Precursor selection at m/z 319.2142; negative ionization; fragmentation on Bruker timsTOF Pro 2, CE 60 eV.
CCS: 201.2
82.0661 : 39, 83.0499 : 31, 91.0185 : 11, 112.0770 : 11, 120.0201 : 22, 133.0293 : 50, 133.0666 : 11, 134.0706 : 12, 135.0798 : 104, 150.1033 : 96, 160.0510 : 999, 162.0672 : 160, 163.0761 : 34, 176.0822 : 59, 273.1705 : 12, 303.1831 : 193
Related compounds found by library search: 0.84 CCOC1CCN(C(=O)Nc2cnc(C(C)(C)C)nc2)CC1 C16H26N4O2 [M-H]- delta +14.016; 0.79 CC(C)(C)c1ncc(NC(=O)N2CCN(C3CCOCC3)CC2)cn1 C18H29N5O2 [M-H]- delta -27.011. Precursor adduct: [M-H]-. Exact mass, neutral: 320.2212. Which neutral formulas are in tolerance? C17H28N4O2 (+0.8 ppm), C17H36OS2 (+2.2 ppm), C12H29ClN8 (+3.5 ppm), C10H25FN10O (+5.6 ppm), C15H27F3N4 (+8.4 ppm); 13 CHNOPSFCl formulas within 10 ppm. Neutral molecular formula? C17H28N4O2. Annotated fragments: 303.1831 C16H23N4O2-, 176.0822 C9H10N3O-, 162.0672 C8H8N3O-, 160.0510 C8H6N3O-, 150.1033 C8H12N3-. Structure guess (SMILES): CCOCC1CCCN(C(=O)Nc2cnc(C(C)(C)C)nc2)C1.
